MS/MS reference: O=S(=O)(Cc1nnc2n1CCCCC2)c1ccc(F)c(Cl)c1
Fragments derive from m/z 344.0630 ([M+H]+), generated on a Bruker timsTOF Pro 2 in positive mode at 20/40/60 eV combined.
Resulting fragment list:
82.0534 4
97.0639 7
122.0718 28
123.0793 26
136.0875 43
150.1031 28
151.1109 48
166.0982 3
344.0638 100
